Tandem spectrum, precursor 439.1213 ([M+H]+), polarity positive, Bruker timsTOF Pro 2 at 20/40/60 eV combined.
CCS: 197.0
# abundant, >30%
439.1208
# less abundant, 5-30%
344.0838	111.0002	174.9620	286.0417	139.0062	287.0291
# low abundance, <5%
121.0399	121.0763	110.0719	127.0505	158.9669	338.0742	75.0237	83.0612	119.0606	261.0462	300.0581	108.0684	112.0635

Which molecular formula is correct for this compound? C19H23ClN4O4S. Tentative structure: COCCN(C(=O)N1CCN(S(=O)(=O)c2ccccc2Cl)CC1)c1ccncc1.
